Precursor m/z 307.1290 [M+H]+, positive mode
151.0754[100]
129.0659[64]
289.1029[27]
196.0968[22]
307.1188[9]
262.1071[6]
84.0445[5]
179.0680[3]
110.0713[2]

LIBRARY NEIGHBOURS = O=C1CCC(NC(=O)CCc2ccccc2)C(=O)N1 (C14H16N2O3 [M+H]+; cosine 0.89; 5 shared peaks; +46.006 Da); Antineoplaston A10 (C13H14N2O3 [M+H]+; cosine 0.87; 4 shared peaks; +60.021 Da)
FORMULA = C15H18N2O5
NEUTRAL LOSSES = CH3NO (formamide (or NH3 + CO)) to 262.1071
SMILES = C1(=O)CCC(NC(=O)Cc2ccc(OC)c(OC)c2)C(=O)N1
INSTRUMENT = Orbitrap ID-X
COLLISION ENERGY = 15% (normalized)
